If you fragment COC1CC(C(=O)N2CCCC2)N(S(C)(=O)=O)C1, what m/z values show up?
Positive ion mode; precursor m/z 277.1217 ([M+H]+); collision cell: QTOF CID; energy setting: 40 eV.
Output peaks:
MAJOR (over 30%): [100.0763 [C5H10NO+], 146.0278 [C5H8NO2S+], 178.0542 [C6H12NO3S+]]
MODERATE (5 to 30%): [68.0505 [C4H6N+], 99.0686 [C5H9NO+]]
CCS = 156.1
